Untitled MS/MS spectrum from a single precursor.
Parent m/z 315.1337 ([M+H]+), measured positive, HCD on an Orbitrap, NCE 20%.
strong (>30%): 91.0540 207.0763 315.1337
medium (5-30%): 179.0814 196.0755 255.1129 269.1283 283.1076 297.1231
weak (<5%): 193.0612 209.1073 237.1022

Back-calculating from [M+H]+, 315.1337 - 1.0073 yields a neutral mass of 314.1264 Da.
We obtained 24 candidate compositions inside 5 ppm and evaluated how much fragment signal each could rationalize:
C17H18N2O4 -0.7 ppm, 99%
C12H19ClN6O2 +2.0 ppm, 82%
C11H19N6O3P +2.5 ppm, 81%
C10H15FN8O3 +4.2 ppm, 80%
The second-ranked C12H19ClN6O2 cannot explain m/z 209.1073, whereas C17H18N2O4 assigns it as C14H13N2+.
Result: C17H18N2O4 explains the most MS/MS signal at -0.7 ppm, RDBE 10.
Going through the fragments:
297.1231 C17H17N2O3+, loss of water (H2O)
283.1076 C16H15N2O3+, loss of methanol (CH4O)
269.1283 C16H17N2O2+, loss of formic acid (or H2O + CO) (CH2O2)
255.1129 C15H15N2O2+, loss of acetic acid (C2H4O2)
207.0763 C10H11N2O3+, loss of C7H8O
179.0814 C9H11N2O2+, loss of C8H8O2
91.0540 C7H7+, loss of C10H12N2O4; benzyl/tropylium
Substructure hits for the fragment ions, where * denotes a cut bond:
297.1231 *C(=O)CC(=Cc1cnc(C)n1Cc1ccccc1)C(=O)OC
283.1076 *C(=O)C(=Cc1cnc(C)n1Cc1ccccc1)CC(=O)O
269.1283 *CC(=Cc1cnc(C)n1Cc1ccccc1)C(=O)OC
91.0540 *Cc1ccccc1
Answer: C17H18N2O4, COC(=O)C(=Cc1cnc(C)n1Cc1ccccc1)CC(=O)O
